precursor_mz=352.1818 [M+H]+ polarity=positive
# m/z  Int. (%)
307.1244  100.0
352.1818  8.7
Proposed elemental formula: C21H22FN3O. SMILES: CN(C)C1CCc2[nH]c3ccc(NC(=O)c4ccc(F)cc4)cc3c2C1. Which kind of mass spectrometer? Orbitrap ID-X. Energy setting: 20% (normalized).
